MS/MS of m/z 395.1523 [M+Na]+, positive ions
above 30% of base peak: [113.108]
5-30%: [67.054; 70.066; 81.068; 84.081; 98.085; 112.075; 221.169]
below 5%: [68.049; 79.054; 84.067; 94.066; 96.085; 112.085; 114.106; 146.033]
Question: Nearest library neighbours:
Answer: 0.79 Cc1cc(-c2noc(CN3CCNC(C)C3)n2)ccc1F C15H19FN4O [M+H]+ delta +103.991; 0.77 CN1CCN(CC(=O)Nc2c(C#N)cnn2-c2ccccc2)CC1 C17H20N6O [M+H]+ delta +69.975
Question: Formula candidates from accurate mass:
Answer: C19H24N4O2S (+2.9 ppm), C11H29ClN8S2 (-3.9 ppm), C14H25ClN8S (+5.2 ppm), C12H27ClFN6O2P (+6.8 ppm); 82 CHNOPSFCl formulas within 10 ppm
Question: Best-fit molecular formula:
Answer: C19H24N4O2S
Question: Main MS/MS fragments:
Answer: 221.169 C13H21N2O+, 113.108 C6H13N2+, 98.085 C5H10N2+, 94.066 C6H8N+, 84.081 C5H10N+, 79.054 C6H7+, 70.066 C4H8N+, 67.054 C5H7+
Question: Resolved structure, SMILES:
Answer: CC(c1nc(-c2cccs2)no1)N1CCN(C(=O)CC2C=CCC2)CC1
Question: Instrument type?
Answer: Bruker timsTOF Pro 2
Question: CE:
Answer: 60 eV
Question: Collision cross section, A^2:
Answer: 185.7
